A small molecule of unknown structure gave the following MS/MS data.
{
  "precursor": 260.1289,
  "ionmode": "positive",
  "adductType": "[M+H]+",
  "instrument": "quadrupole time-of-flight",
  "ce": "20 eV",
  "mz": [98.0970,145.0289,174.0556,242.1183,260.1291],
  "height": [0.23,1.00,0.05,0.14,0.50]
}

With [M+H]+ as the ion type, we get M = 260.1289 - 1.0073 = 259.1216.
Mass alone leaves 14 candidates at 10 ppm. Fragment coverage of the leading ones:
C7H19ClFN5O2 +1.9 ppm, 84%
C6H19FN5O3P +2.6 ppm, 100%
C15H17NO3 +3.0 ppm, 100%
C9H18N5O2P +7.0 ppm, 20%
C8H14FN7O2 +9.0 ppm, 90%
Tie-break: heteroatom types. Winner C15H17NO3 (+3.0 ppm, RDBE 8); runner-up C6H19FN5O3P needs more element kinds.
Peak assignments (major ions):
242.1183 C15H16NO2+, loss of water (H2O)
174.0556 C10H8NO2+, loss of C5H10O
145.0289 C9H5O2+, loss of C6H13NO
98.0970 C6H12N+, loss of C9H6O3
Which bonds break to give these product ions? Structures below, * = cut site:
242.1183 *CC1(C)CCCN1C(=O)c1coc2ccccc12
174.0556 *CN(*)C(=O)c1coc2ccccc12
145.0289 *C(=O)c1coc2ccccc12
98.0970 *CC1(C)CCCN1*
Record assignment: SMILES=CC1(CO)CCCN1C(=O)c1coc2ccccc12; formula=C15H17NO3
Isomeric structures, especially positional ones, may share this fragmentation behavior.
